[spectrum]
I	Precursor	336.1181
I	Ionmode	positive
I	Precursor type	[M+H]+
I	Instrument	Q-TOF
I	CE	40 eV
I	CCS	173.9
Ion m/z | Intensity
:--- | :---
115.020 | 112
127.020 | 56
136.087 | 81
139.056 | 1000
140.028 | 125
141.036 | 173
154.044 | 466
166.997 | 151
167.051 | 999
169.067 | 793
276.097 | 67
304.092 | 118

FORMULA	C16H18FN3O2S
RDBE	9
SMILES	COC(=O)c1ccc(CSc2nnc3n2CCCCC3)cc1F
